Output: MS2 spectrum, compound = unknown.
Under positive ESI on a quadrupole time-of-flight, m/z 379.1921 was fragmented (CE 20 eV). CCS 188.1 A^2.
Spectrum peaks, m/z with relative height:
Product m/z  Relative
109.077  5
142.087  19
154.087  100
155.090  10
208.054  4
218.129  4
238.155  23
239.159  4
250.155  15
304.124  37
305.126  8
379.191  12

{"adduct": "[M+H]+", "formula": "C17H26N6O2S", "smiles": "CCc1nsc(NCC2CC(=O)N(CCOC)C2c2cnn(C)c2C)n1"}
